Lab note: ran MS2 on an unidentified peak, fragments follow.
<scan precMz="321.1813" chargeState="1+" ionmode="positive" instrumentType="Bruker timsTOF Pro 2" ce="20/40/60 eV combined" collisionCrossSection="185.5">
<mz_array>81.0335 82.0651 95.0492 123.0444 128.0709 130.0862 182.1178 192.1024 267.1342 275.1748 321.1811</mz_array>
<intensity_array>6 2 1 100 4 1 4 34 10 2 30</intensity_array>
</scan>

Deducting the [M+H]+ adduct from the precursor gives 321.1813 - 1.0073 = 320.1740 Da.
26 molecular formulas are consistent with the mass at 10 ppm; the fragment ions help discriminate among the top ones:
C10H24N8O2S -0.8 ppm, 99%
C17H24N2O4 +1.3 ppm, 100%
C10H21FN8O3 +6.1 ppm, 100%
C8H23F3N8S +6.8 ppm, 83%
C13H20N8O2 +9.7 ppm, 92%
Candidate C17H24N2O4 preferred (+1.3 ppm, RDBE 7); candidates such as C10H21FN8O3 achieve the same coverage only with more heteroatom kinds.
Peak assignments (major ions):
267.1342 C13H19N2O4+, loss of C4H6
192.1024 C11H14NO2+, loss of C6H11NO2
182.1178 C10H16NO2+, loss of C7H9NO2
128.0709 C6H10NO2+, loss of C11H15NO2
123.0444 C7H7O2+, loss of C10H18N2O2
81.0335 C5H5O+, loss of C12H20N2O3
Annotation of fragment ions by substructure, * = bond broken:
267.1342 *N(CC(=O)O)C1CC(NC(=O)c2cc(C)oc2C)C1
192.1024 *C1CC(NC(=O)c2cc(C)oc2C)C1
182.1178 *C1CC(N(CC(=O)O)CC2CC2)C1
128.0709 *N(CC(=O)O)CC1CC1
This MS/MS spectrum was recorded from Cc1cc(C(=O)NC2CC(N(CC(=O)O)CC3CC3)C2)c(C)o1, which has the formula C17H24N2O4.
